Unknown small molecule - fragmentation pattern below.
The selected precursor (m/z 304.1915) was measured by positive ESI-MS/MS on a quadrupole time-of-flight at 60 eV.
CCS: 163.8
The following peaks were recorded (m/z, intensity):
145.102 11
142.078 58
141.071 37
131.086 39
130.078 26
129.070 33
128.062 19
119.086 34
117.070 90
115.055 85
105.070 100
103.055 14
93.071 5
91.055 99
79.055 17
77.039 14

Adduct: [M+H]+
Formula: C18H25NO3
Smiles: Cc1ccccc1C1(C(=O)N2CCOC(C)C2)CCOCC1
Name: 2-methyl-4-[4-(2-methylphenyl)oxane-4-carbonyl]morpholine
